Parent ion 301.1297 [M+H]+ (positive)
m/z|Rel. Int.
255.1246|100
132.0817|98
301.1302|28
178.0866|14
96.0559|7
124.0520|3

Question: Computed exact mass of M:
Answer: 300.1222
Question: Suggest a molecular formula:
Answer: C15H16N4O3
Question: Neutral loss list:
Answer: CH2O2 (formic acid (or H2O + CO)) to 255.1246
Question: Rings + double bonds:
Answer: 10
Question: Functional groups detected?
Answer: carboxylic acid, amide, benzene ring
Question: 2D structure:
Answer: Cc1n[nH]c(CC(=O)N2CCc3ccccc3C2C(=O)O)n1
Question: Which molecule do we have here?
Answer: 2-[2-(3-methyl-1H-1,2,4-triazol-5-yl)acetyl]-1,2,3,4-tetrahydroisoquinoline-1-carboxylic acid
Question: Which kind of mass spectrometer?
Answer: Bruker timsTOF Pro 2
Question: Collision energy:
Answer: 20 eV
Question: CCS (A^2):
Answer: 172.1
